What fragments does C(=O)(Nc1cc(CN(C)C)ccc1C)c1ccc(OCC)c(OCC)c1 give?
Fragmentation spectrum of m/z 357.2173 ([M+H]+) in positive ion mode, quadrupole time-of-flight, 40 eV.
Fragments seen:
low abundance: 109.0292 / 163.0397 [C9H7O3+]
less abundant: 137.0239
abundant: 165.0551 [C9H9O3+] / 193.0865 [C11H13O3+]
